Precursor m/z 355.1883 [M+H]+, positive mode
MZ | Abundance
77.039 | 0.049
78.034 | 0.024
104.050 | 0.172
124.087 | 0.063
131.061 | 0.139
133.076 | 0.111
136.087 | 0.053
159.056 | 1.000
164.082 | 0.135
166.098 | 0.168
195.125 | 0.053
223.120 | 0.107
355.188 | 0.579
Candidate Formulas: C20H25F3O2 (+1.0 ppm), C18H22N6O2 (+1.7 ppm), C26H23F (+7.5 ppm), C10H23FN8O5 (+9.8 ppm); 52 CHNOPSFCl formulas within 10 ppm
Formula: C18H22N6O2
Precursor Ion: C18H23N6O2+
Groups: amide, pyridine, imidazole
Smiles: Cc1ccc2ncc(C(=O)N(C)CC3OCCC3c3nc(C)n[nH]3)n2c1
Instrument: Bruker timsTOF Pro 2
Collision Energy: stepped 20/40/60 eV
Ccs: 186.0
